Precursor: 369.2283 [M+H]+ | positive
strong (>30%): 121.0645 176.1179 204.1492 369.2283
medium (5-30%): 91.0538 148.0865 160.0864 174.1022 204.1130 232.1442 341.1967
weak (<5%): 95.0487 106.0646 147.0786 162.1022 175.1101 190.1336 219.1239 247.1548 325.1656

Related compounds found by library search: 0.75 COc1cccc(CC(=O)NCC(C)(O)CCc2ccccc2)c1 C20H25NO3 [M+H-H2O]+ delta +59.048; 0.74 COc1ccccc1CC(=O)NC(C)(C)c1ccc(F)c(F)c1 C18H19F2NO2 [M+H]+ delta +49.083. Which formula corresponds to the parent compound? C21H28N4O2. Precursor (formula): C21H29N4O2+. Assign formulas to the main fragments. 341.1967 C19H25N4O2+; 232.1442 C13H18N3O+; 204.1492 C12H18N3+; 176.1179 C10H14N3+; 174.1022 C10H12N3+; 148.0865 C8H10N3+; 121.0645 C8H9O+; 91.0538 C7H7+. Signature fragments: 91.0538 = benzyl/tropylium. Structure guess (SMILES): CCN(CC)c1ncc2c(n1)CCC(C(=O)NCc1cccc(OC)c1)C2. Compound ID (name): 2-(DIETHYLAMINO)-N-[(3-METHOXYPHENYL)METHYL]-5,6,7,8-TETRAHYDROQUINAZOLINE-6-CARBOXAMIDE. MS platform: Orbitrap ID-X. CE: merged NCE 20/45/60.
